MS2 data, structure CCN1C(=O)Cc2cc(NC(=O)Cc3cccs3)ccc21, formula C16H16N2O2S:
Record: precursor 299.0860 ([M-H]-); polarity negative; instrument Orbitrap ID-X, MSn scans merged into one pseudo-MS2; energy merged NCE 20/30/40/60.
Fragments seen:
299.085|0.19 <C16H15N2O2S->,
201.067|1.00 <C11H9N2O2->,
185.036|0.03 <C10H5N2O2->,
175.087|0.36 <C10H11N2O->,
173.035|0.59 <C9H5N2O2->,
172.028|0.17 <C9H4N2O2->,
148.040|0.02,
147.056|0.04 <C8H7N2O->,
146.048|0.11 <C8H6N2O->,
144.033|0.03 <C8H4N2O->,
122.991|0.04 <C6H3OS->,
97.011|0.06 <C5H5S->,
94.996|0.05 <C5H3S->,
41.998|0.23 <CNO->
